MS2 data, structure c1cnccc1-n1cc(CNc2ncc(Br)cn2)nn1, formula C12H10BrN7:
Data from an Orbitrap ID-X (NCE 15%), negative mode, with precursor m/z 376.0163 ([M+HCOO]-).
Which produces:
> 30 % | 44.9976 171.9506
5–30 % | 302.0036 330.0103 [C12H9BrN7-]
